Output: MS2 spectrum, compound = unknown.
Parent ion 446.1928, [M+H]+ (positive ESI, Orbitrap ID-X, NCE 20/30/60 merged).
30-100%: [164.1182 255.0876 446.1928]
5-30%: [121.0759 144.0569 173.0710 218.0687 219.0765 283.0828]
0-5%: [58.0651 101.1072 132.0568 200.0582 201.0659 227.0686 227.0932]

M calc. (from [M+H]+): 446.1928 - 1.0073 = 445.1855 Da
formula_candidates=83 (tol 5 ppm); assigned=C23H23N7O3; error=-1.6 ppm; rdbe=16
With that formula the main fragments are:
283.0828 C14H11N4O3+, loss of C9H13N3
255.0876 C13H11N4O2+, loss of C10H13N3O
173.0710 C10H9N2O+, loss of C13H15N5O2
164.1182 C9H14N3+, loss of C14H10N4O3
121.0759 C7H9N2+, loss of C16H15N5O3
101.1072 C5H13N2+, loss of C18H11N5O3
Substructures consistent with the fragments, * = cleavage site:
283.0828 *C(=O)Cn1ncn2nc(-c3ccc(OC)cc3)cc2c1=O
255.0876 *Cn1ncn2nc(-c3ccc(OC)cc3)cc2c1=O
164.1182 *N1CCN(c2ccccn2)CC1
Answer: C23H23N7O3, COc1ccc(-c2cc3c(=O)n(CC(=O)N4CCN(c5ccccn5)CC4)ncn3n2)cc1
